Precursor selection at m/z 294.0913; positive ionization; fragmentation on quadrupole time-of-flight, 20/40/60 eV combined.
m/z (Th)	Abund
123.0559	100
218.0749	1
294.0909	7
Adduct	[M+H]+
Formula	C13H15N3O3S
Precursor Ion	C13H16N3O3S+
Fragments	123.0559 C6H7N2O+
Smiles	COC(=O)c1sc(NC(=O)c2cc(C)n(C)n2)cc1C
Name	methyl 5-(1,5-dimethyl-1H-pyrazole-3-amido)-3-methylthiophene-2-carboxylate
